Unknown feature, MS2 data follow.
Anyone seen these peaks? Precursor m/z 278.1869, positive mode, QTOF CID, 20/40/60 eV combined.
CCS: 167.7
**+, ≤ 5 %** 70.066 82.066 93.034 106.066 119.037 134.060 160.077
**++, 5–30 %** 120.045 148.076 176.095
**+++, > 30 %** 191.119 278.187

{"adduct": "[M+H]+", "formula": "C15H23N3O2", "smiles": "CN(C)C(=O)CCN1CCN(c2ccccc2O)CC1"}
